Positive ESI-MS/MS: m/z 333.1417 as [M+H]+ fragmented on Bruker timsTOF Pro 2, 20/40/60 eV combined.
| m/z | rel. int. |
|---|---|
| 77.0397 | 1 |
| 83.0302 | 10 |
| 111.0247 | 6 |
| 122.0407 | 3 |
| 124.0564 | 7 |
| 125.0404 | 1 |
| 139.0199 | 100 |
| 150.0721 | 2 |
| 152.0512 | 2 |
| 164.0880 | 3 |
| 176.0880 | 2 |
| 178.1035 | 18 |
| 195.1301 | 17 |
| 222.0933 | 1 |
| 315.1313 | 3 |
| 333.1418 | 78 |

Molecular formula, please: C18H18F2N2O2
Translate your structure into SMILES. O=C(NCC1CCN(c2ccccc2F)C1)c1ccc(O)cc1F
